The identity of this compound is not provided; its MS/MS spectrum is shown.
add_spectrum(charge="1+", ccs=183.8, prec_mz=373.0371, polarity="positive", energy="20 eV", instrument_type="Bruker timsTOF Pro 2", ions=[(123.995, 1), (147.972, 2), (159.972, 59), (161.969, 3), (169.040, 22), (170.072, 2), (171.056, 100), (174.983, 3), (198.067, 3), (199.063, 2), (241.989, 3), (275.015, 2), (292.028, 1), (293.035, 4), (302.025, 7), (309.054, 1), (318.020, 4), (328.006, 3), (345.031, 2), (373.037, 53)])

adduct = [M+H]+
neutral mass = 372.0293
precursor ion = C16H11Cl2N6O+
fragments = 159.972 C6H4Cl2N+
formula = C16H10Cl2N6O
rdbe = 14
groups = benzene ring, pyridine, pyrazole, aryl chloride
smiles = O=c1c2cnn(-c3ccccc3)c2nnn1Cc1ncc(Cl)cc1Cl
name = 3-[(3,5-dichloropyridin-2-yl)methyl]-7-phenyl-3H,4H,7H-pyrazolo[3,4-d][1,2,3]triazin-4-one
